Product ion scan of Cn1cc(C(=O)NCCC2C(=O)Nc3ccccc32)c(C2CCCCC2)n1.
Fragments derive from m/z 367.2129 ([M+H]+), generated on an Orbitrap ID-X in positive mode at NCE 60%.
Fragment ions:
M/Z          I            annotation
55.054       5            C4H7+
95.060       18           C5H7N2+
109.039      5            C5H5N2O+
109.076      6            C6H9N2+
115.054      4            C9H7+
117.057      6            C8H7N+
121.076      5            C7H9N2+
123.055      44           C6H7N2O+
132.068      4            C8H8N2+
132.080      19           C9H10N+
133.076      9            C8H9N2+
145.076      13           C9H9N2+
147.091      6            C9H11N2+
149.071      7            C8H9N2O+
149.107      5            C9H13N2+
158.084      7            C10H10N2+
160.075      4            C10H10NO+
163.123      11           C10H15N2+
173.107      100          C11H13N2+
191.118      21           C11H15N2O+
